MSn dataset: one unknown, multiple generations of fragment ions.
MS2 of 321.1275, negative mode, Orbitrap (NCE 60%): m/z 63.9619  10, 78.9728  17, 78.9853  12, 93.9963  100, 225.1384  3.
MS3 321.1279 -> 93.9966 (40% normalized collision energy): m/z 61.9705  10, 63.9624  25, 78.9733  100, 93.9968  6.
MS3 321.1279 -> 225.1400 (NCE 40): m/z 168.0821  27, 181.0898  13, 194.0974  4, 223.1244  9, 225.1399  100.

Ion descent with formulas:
C16H21N2O3S- -(C15H17NO)-> CH4NO2S-
C16H21N2O3S- -(CH4O3S)-> C15H17N2-
- So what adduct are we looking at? [M-H]-
- Formula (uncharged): C16H22N2O3S
- Enter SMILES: O=S(C)(=O)N1CCC(C(=O)NC2(c3ccccc3)CC2)CC1
